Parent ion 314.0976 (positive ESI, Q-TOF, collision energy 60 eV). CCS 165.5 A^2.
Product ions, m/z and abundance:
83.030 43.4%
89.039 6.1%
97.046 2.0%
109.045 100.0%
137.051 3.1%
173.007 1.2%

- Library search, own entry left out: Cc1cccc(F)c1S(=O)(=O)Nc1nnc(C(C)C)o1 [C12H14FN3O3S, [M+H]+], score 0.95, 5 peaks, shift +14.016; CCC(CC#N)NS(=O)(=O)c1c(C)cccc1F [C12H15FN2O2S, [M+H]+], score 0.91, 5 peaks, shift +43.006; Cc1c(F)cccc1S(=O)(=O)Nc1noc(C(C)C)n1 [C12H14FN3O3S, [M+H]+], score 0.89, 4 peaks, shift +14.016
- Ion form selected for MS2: [M+H]+
- Write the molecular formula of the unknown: C13H16FN3O3S
- Write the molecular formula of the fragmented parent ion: C13H17FN3O3S+
- Diagnostic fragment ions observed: 109.045 = fluorobenzyl
- Unsaturation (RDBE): 7
- Molecular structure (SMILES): CCc1noc(CN(C)S(=O)(=O)c2cc(C)ccc2F)n1
